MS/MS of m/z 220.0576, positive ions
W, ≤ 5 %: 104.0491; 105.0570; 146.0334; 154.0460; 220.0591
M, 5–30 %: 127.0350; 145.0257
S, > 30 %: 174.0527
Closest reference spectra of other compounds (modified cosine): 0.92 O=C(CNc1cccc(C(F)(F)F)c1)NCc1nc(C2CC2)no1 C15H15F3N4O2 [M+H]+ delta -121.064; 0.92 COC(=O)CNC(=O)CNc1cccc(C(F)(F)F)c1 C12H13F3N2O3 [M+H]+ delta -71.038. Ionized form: [M+H]+. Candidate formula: C9H8F3NO2. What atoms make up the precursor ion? C9H9F3NO2+. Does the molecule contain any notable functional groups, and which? carboxylic acid; aniline nitrogen; benzene ring; trifluoromethyl. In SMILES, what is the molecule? O=C(O)CNc1cccc(C(F)(F)F)c1. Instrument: Orbitrap ID-X. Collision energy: merged NCE 20/30/60.
